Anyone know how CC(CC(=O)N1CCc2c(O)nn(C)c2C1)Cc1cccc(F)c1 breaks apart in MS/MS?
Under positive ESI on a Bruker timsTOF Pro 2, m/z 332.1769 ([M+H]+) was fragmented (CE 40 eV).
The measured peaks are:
332.1766 17 C18H23FN3O2+
179.0866 12 C11H12FO+
161.0761 11 C11H10F+
154.0981 62
152.0824 16
137.0715 28 C7H9N2O+
125.0712 70 C6H9N2O+
109.0451 100 C7H6F+
96.0446 8 C5H6NO+
CCS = 171.8
